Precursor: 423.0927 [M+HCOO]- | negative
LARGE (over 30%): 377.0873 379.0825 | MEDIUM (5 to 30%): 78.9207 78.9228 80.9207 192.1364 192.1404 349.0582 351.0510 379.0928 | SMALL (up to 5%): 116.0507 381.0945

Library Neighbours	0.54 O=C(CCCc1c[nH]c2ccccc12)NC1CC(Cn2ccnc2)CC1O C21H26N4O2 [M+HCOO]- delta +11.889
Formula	C18H23BrN2O2
Neutral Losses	CH2O2 (formic acid from the adduct) to 377.0873
Groups	amide; pyridine; aryl bromide
Smiles	N(C(=O)C1CCOC1c1cncc(Br)c1)C12CCC(CC1)CC2
Instrument	Bruker timsTOF Pro 2
Collision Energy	stepped 20/40/60 eV
Ccs	194.0
